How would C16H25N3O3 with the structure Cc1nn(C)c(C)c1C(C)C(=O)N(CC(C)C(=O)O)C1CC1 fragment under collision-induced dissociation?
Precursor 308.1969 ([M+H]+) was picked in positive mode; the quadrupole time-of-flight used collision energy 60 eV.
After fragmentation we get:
67.0417 3 C4H5N+
77.0387 3 C6H5+
79.0540 3 C6H7+
80.0494 12 C5H6N+
81.0571 12 C5H7N+
82.0651 44 C5H8N+
94.0651 7 C6H8N+
95.0603 3 C5H7N2+
96.0810 10 C6H10N+
108.0810 4 C7H10N+
109.0771 7 C6H9N2+
111.0920 2 C6H11N2+
121.0764 7 C7H9N2+
122.0842 15 C7H10N2+
123.0918 11 C7H11N2+
137.1078 100 C8H13N2+
